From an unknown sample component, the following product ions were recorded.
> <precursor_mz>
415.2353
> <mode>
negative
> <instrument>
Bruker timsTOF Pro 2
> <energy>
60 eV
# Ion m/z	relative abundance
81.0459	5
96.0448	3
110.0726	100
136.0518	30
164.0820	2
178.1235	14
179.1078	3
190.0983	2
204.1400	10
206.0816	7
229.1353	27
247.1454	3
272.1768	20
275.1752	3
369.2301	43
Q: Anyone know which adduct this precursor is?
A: [M+HCOO]-
Q: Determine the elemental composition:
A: C21H30N4O2
Q: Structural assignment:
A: C(=O)(NCCc1ncc[nH]1)C1CCCN1C(=O)C12CC3CC(CC(C3)C1)C2
